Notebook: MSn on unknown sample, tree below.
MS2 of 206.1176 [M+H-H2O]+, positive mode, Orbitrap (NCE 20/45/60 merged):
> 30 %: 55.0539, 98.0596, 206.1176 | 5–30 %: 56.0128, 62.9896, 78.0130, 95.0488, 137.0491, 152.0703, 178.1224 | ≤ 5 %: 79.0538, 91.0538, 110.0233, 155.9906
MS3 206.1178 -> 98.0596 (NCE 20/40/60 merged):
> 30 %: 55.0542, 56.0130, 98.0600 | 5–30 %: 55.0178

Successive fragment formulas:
C12H16NO2+ -(C7H8O)-> C5H8NO+
What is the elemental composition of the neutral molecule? C12H17NO3
Structure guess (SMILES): C1CCN(C(=O)C2CC=CCC2C(=O)O)C1
